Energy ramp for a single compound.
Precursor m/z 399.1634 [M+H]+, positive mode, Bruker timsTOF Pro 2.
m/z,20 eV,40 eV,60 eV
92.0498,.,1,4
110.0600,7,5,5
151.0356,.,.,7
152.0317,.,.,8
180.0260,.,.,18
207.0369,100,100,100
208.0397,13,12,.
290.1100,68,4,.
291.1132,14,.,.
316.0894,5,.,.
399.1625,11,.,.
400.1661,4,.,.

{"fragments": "290.1100 C15H14F2N3O+; 207.0369 C10H5F2N2O+", "formula": "C21H20F2N4O2", "smiles": "Cc1ccc(OC2CCN(C(=O)c3c[nH]nc3-c3c(F)cccc3F)CC2)nc1"}
